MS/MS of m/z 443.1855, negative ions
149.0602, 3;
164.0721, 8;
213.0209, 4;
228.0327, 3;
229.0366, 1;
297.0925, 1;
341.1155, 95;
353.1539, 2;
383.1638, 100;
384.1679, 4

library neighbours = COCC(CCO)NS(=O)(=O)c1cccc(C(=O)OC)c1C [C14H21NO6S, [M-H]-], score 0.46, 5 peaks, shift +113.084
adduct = [M+CH3COO]-
formula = C18H28N2O5S
precursor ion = C20H31N2O7S-
fragments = 383.1638 C18H27N2O5S-
neutral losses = C2H4O2 (acetic acid from the adduct) to 383.1638
smiles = COC(=O)c1ccc(C)c(S(=O)(=O)NCC2CN(CC(C)C)CCO2)c1
instrument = Bruker timsTOF Pro 2
collision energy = 40 eV
ccs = 212.6
